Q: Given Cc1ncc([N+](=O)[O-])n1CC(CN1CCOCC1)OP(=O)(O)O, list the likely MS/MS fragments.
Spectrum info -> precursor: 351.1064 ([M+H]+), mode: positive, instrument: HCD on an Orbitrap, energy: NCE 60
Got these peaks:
42.0337	6
56.0492	13
70.0648	15
72.0804	5
82.0648	3
94.0648	5
96.0804	5
98.0597	3
98.0961	19
100.0753	100
126.0910	50
144.1016	4
